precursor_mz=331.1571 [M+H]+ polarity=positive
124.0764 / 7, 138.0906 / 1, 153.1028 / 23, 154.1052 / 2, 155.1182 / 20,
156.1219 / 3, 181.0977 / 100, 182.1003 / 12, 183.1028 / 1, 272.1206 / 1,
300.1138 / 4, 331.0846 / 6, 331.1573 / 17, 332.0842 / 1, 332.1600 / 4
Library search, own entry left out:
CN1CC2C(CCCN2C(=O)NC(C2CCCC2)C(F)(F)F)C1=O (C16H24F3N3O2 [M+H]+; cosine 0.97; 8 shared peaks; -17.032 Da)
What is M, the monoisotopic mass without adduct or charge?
330.1492
Elemental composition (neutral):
C17H19FN4O2
What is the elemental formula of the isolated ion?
C17H20FN4O2+
Fragment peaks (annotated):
181.0977 C9H13N2O2+, 155.1182 C8H15N2O+, 153.1028 C8H13N2O+
Give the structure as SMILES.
CN1CC2C(CCCN2C(=O)NCc2ccc(C#N)c(F)c2)C1=O
Instrument:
Bruker timsTOF Pro 2
Which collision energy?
20 eV
Collision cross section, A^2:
183.9
